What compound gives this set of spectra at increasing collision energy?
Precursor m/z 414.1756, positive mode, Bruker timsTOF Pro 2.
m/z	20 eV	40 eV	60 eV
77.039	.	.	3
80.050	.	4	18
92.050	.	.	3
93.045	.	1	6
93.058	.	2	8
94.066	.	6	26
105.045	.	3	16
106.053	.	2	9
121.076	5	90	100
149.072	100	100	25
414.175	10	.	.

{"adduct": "[M+H]+", "fragments": "121.076 C7H9N2+, 105.045 C6H5N2+, 94.066 C6H8N+", "formula": "C18H22F3N5O3", "smiles": "COC1(c2nc(CC(F)(F)F)no2)CCN(C(=O)c2cnn(C)c2C2CC2)CC1"}
